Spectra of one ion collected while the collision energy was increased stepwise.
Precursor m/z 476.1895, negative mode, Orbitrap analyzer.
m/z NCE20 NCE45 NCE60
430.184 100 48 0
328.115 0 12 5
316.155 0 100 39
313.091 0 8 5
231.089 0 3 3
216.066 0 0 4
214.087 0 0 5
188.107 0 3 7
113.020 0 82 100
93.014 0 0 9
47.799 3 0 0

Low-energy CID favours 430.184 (C24H26F2NO4-), whereas high-energy CID favours 113.020 (C6H3F2-).
1. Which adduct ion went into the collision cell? [M+HCOO]-
2. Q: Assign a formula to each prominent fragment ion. 430.184 C24H26F2NO4-; 328.115 C19H16F2NO2-; 316.155 C18H22NO4-; 113.020 C6H3F2-
3. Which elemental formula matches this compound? C24H27F2NO4
4. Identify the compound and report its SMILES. CC1=C(C(=O)OCC2CCCO2)C(c2ccc(F)c(F)c2)C2=C(CC(C)(C)CC2=O)N1
